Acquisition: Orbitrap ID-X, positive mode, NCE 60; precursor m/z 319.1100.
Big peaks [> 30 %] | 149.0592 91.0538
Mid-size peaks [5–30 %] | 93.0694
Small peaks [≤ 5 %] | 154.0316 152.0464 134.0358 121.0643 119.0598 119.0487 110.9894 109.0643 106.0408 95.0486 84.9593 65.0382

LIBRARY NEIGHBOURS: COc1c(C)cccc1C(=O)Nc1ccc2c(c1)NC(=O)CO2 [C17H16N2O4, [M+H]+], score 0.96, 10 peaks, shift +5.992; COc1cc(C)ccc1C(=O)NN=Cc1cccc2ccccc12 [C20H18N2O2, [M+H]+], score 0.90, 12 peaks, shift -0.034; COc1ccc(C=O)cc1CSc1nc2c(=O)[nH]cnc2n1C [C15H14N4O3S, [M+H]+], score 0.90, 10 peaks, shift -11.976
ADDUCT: [M+H]+
FORMULA: C16H18N2O3S
SMILES: COc1c(C)cccc1C(=O)NCCNC(=O)c1cccs1
